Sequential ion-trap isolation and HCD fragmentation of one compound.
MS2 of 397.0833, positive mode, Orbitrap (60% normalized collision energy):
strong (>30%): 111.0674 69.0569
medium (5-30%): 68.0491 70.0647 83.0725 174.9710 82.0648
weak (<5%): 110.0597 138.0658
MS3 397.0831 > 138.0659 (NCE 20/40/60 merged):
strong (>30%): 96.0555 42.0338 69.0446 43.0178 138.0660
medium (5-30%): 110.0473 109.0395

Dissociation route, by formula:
C17H19Cl2N4O3+ -(C11H11Cl2NO2)-> C6H8N3O+
adduct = [M+H]+
formula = C17H18Cl2N4O3
smiles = CC(=O)Nc1cnn(C2CCN(C(=O)COc3ccc(Cl)cc3Cl)C2)c1
